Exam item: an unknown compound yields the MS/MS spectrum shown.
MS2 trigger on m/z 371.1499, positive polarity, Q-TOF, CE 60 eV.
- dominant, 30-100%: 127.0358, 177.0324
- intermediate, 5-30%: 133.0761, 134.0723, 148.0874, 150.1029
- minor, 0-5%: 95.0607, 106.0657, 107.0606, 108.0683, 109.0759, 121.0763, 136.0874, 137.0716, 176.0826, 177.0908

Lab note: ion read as [M+H]+, so M = 371.1499 - 1.0073 = 370.1426 Da.
Got 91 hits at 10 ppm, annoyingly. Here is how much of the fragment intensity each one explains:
C22H18N4O2 -1.0 ppm, 100%
C17H18F4N4O +2.6 ppm, 100%
C15H18N10S -2.8 ppm, 100%
The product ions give C17H18F4N4O and C22H18N4O2 the same support; formula: C17H18F4N4O (+2.6 ppm, RDBE 9).
Key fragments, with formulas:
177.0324 C8H5F4+, loss of C9H14N4O
176.0826 C9H10N3O+, loss of C8H9F4N
150.1029 C8H12N3+, loss of C9H7F4NO
148.0874 C8H10N3+, loss of C9H9F4NO
133.0761 C8H9N2+, loss of C9H10F4N2O
127.0358 C7H5F2+, loss of C10H14F2N4O
121.0763 C7H9N2+, loss of C10H10F4N2O
109.0759 C6H9N2+, loss of C11H10F4N2O
95.0607 C5H7N2+, loss of C12H12F4N2O
Give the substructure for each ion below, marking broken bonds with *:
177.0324 *Cc1cc(C(F)(F)F)ccc1F
176.0826 *C1CCC(=O)NC1c1cnn(C)c1
95.0607 *C(*)c1cnn(C)c1
Result: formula C17H18F4N4O, SMILES Cn1cc(C2NC(=O)CCC2NCc2cc(C(F)(F)F)ccc2F)cn1
